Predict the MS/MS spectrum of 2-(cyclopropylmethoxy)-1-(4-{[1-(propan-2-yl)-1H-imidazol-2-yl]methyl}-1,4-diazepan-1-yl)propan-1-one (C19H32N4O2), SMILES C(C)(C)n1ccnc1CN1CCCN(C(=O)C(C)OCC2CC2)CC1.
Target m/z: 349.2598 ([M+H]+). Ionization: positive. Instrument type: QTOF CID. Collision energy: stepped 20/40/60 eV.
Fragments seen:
349.260   1.00 C19H33N4O2+
239.175   0.06 C13H23N2O2+
196.134   0.06 C11H18NO2+
185.129   0.04 C9H17N2O2+
169.134   0.06 C9H17N2O+
165.139   0.05 C10H17N2+
142.087   0.06 C7H12NO2+
126.092   0.05 C7H12NO+
123.092   0.60 C7H11N2+
113.107   0.09 C6H13N2+
112.100   0.07 C6H12N2+
81.045   0.52 C4H5N2+
